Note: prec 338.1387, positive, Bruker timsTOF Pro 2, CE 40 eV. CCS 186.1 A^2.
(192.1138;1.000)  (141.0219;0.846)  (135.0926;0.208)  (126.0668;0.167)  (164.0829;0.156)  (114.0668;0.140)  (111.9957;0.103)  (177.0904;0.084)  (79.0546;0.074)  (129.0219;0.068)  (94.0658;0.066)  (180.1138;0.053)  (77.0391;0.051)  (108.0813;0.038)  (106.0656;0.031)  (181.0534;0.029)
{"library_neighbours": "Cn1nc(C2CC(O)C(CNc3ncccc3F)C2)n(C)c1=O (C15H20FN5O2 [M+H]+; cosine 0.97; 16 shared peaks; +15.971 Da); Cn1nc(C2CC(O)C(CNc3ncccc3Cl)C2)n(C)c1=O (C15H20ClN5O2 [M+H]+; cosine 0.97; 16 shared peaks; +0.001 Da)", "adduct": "[M+H]+", "neutral_mass": "337.1306", "candidate_formulas": "C15H20ClN5O2 (+2.6 ppm), C14H20N5O3P (+3.1 ppm), C13H24NO7P (+7.1 ppm), C16H23N3OS2 (+9.4 ppm); 57 CHNOPSFCl formulas within 10 ppm", "formula": "C15H20ClN5O2", "smiles": "Cn1nc(C2CC(O)C(CNc3ccc(Cl)cn3)C2)n(C)c1=O"}
